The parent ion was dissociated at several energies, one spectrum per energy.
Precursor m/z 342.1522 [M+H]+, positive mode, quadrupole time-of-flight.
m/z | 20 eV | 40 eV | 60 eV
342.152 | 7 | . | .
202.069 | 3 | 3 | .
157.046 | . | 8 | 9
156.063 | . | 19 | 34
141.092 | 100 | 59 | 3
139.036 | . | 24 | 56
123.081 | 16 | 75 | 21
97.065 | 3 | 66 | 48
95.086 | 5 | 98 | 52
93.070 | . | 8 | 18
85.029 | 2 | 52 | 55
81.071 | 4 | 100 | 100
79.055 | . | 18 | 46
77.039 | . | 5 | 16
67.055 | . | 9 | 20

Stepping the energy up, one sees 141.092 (C8H13O2+) lose its lead to 81.071 (C6H9+).
Fragments	156.063 C8H8F2N+; 141.092 C8H13O2+; 139.036 C8H5F2+; 123.081 C8H11O+; 97.065 C6H9O+; 95.086 C7H11+; 93.070 C7H9+; 85.029 C4H5O2+
Formula	C17H21F2NO4
Smiles	CC(NC(=O)CCC1CCCCO1)(C(=O)O)c1cc(F)ccc1F
